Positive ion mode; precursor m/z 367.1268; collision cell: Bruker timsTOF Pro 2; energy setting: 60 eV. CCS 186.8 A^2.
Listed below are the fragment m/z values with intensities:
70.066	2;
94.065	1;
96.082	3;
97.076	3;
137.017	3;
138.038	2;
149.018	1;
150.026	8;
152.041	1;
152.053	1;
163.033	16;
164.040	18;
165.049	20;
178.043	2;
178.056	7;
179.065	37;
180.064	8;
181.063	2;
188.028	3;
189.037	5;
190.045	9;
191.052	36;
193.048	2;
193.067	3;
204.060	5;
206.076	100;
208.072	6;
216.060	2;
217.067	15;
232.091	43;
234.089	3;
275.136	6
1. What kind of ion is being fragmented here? [M+H]+
2. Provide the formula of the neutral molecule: C16H22N4O2S2
3. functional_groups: tertiary amine; aniline nitrogen; piperazine; thiophene; pyrimidine
4. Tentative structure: CCc1cc2c(N3CCN(C4CCS(=O)(=O)C4)CC3)ncnc2s1
